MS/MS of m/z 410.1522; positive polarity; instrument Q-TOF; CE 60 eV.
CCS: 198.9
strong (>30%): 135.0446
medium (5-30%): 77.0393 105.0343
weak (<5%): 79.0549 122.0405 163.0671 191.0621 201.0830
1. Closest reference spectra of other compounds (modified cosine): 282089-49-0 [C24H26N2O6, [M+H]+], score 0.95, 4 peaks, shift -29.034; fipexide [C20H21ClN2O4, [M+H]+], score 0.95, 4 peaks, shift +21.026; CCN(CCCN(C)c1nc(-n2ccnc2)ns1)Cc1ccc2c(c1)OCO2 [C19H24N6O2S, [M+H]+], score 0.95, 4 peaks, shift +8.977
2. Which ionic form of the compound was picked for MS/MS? [M+H]+
3. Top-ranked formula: C22H20FN3O4
4. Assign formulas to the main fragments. 135.0446 C8H7O2+
5. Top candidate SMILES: O=C(NCc1ccc2c(c1)OCO2)C1CCOC1c1cnn(-c2ccccc2F)c1
6. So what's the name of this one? (2S,3S)-N-[(1,3-dioxaindan-5-yl)methyl]-2-[1-(2-fluorophenyl)-1H-pyrazol-4-yl]oxolane-3-carboxamide
